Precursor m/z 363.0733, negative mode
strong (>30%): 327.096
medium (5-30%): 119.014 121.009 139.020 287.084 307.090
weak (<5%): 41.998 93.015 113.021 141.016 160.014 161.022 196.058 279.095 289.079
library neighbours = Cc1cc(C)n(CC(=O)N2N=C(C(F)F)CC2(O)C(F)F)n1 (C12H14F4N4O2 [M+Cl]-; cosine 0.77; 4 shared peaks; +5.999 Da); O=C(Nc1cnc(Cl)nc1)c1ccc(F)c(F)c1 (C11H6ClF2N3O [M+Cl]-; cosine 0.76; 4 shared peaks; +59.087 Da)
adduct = [M+Cl]-
candidate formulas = C10H21N2O8P (+1.1 ppm), C15H15F3N2O3 (+1.3 ppm), C13H26ClO3PS (+3.1 ppm); 38 CHNOPSFCl formulas within 5 ppm
formula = C15H15F3N2O3
precursor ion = C15H15ClF3N2O3-
fragments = 327.096 C15H14F3N2O3-, 307.090 C15H13F2N2O3-, 287.084 C15H12FN2O3-, 121.009 C7H2FO-, 119.014 C7H3O2-
diagnostic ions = 41.998 = cyanate
groups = amide, lactam, phenol, benzene ring, piperazine, trifluoromethyl
smiles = O=C(c1cc(O)ccc1C(F)(F)F)N1CCN(C2CC2)C(=O)C1
instrument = Orbitrap ID-X, MSn scans merged into one pseudo-MS2
collision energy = merged NCE 15/20/40/60
